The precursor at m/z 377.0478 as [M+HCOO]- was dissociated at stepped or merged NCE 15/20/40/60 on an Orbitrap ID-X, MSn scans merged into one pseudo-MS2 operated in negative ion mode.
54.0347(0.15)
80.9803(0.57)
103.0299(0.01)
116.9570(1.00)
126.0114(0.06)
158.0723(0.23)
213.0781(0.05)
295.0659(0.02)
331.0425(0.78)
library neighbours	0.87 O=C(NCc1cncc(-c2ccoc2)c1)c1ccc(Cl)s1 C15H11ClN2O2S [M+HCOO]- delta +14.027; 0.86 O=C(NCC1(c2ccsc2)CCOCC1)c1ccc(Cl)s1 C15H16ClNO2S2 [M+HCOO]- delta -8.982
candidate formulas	C15H13ClN4OS (-0.8 ppm), C13H9FN6O2S (+1.3 ppm), C11H16Cl2F2N2O3 (-3.0 ppm), C14H17ClO5S (+3.2 ppm), C9H17O11P (-3.8 ppm); 51 CHNOPSFCl formulas within 5 ppm
formula	C15H13ClN4OS
fragments	331.0425 C15H12ClN4OS-, 213.0781 C11H9N4O-, 158.0723 C9H8N3-, 116.9570 C4H2ClS-, 80.9803 C4HS-
smiles	Cn1nc(-c2ccncc2)cc1CNC(=O)c1ccc(Cl)s1
